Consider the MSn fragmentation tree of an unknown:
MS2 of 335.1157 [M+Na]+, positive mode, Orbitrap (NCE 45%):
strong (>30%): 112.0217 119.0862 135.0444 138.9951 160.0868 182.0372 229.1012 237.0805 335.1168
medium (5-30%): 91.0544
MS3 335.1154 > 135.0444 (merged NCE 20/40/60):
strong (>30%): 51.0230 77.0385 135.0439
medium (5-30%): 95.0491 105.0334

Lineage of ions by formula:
C13H20N4NaO3S+ -(C5H13N4NaOS)-> C8H7O2+
Predicted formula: C13H20N4O3S
What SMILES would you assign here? Cc1nnc(CN2CCOC(C(=O)N3CCSCC3)C2)o1
